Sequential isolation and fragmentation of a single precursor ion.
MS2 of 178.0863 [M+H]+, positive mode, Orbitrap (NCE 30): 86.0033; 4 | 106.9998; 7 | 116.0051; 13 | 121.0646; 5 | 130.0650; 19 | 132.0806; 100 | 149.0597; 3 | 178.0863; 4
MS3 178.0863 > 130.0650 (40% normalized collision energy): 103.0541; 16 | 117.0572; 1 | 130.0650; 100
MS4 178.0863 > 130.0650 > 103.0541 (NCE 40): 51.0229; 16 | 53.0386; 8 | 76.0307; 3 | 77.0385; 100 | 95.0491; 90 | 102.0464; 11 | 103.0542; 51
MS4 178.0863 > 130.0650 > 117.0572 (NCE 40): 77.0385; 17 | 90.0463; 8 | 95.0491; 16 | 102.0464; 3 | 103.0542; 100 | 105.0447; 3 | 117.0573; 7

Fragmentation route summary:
C10H12NO2+ -(CH4O2)-> C9H8N+ -(CHN)-> C8H7+
C10H12NO2+ -(CH4O2)-> C9H8N+ -(CH)-> C8H7N+
FORMULA: C10H11NO2
SMILES: O=C(O)C1CNCc2ccccc21
